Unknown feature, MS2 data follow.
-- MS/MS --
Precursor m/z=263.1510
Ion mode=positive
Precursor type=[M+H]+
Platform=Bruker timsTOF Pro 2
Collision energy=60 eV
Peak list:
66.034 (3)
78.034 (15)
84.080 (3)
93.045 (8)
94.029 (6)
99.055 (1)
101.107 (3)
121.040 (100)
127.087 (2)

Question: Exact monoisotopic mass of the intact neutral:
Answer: 262.1430
Question: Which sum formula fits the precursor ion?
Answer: C13H19N4O2+
Question: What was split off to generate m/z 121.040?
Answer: C7H14N2O
Question: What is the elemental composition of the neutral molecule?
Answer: C13H18N4O2
Question: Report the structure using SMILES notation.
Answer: c1cncc(NC(=O)N2CCCN(C(C)=O)CC2)c1
